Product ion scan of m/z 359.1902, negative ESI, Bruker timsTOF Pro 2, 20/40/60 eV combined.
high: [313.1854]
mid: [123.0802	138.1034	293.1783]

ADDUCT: [M+HCOO]-
FORMULA: C15H24F2N4O
GROUPS: urea, pyrazole
NAME: 1-[2-(3,3-difluorocyclopentyl)ethyl]-3-[1-methyl-3-(propan-2-yl)-1H-pyrazol-4-yl]urea
SMILES: c1c(NC(=O)NCCC2CCC(F)(F)C2)c(C(C)C)nn1C
